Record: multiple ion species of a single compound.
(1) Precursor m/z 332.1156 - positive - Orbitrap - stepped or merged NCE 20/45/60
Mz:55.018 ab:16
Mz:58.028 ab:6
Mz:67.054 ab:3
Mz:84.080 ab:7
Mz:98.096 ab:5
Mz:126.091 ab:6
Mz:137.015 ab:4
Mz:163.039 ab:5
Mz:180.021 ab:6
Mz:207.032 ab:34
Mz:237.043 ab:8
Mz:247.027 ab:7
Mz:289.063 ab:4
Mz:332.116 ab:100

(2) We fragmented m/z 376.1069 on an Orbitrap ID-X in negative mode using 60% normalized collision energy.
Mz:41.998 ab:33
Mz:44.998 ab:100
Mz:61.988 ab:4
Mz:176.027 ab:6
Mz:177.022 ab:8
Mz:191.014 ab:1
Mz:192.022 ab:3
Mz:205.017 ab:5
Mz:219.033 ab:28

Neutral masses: 331.1083 from 332.1156 as [M+H]+, 331.1087 from 376.1069 as [M+HCOO]-.
FORMULA: C17H18ClN3O2
FRAGMENTS: from the [M+H]+ precursor, 247.027 C12H8ClN2O2+; 207.032 C10H8ClN2O+; 84.080 C5H10N+; 58.028 C2H4NO+; 55.018 C3H3O+
SMILES: O=C(Cn1cnc(-c2ccc(Cl)cc2)cc1=O)NC1CCCC1
